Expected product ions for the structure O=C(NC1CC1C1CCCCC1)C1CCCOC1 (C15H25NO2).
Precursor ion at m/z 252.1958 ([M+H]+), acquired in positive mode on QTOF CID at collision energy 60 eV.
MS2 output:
Small peaks (0-5%):
67.055; 83.086; 123.117
Mid-size peaks (5-30%):
77.039; 85.065; 95.086
Big peaks (30-100%):
79.055; 81.070
CCS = 163.5
